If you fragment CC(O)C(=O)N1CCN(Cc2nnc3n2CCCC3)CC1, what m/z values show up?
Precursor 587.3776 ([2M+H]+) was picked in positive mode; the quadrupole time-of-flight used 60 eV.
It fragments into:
99.092[6%] (C5H11N2+)
171.114[100%] (C8H15N2O2+)
222.172[17%] (C11H20N5+)
294.193[15%] (C14H24N5O2+)
CCS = 232.3
